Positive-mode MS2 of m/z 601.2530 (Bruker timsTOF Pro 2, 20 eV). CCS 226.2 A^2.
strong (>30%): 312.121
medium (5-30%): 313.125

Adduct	[2M+Na]+
Formula	C16H19NO4
Precursor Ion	C32H38N2NaO8+
Fragments	312.121 C16H19NNaO4+
Rdbe	8
